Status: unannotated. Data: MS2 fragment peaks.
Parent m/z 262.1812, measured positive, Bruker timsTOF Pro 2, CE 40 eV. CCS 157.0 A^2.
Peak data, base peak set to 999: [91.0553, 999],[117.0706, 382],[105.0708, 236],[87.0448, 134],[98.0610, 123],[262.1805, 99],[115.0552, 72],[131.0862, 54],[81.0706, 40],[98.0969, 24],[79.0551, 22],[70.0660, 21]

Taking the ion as [M+H]+, the neutral mass is 262.1812 - 1.0073 = 261.1739 Da.
For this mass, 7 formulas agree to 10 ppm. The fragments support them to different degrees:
C13H24FNO3 -0.4 ppm, 16%
C9H23N7S +1.4 ppm, 5%
C16H23NO2 +4.0 ppm, 100%
C13H27NO2S -8.9 ppm, 16%
C9H20FN7O +9.9 ppm, 13%
Top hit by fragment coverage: C16H23NO2 [+4.0 ppm, RDBE 6]
Explaining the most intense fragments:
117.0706 C9H9+, loss of C7H15NO2
105.0708 C8H9+, loss of C8H15NO2
98.0610 C5H8NO+, loss of C11H16O
91.0553 C7H7+, loss of C9H17NO2
87.0448 C4H7O2+, loss of C12H17N
Structural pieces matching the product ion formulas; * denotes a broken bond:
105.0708 *C(*)(C)c1ccccc1
87.0448 *CCCC(=O)O
Correct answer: CC1(c2ccccc2)CCCN(CCCC(=O)O)C1 with formula C16H23NO2
